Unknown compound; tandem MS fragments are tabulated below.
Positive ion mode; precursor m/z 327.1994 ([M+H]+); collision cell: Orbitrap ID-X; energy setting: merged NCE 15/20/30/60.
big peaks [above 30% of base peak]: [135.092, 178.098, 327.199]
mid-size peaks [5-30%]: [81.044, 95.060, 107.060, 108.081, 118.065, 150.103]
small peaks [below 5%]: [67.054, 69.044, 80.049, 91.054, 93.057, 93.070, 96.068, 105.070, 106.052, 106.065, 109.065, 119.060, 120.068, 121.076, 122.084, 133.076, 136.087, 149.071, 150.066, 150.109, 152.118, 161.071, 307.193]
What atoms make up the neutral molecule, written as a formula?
C16H24F2N4O
Which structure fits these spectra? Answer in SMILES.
[nH]1cncc1C1CCN(C(=O)NCC2CCCCC2(F)F)CC1
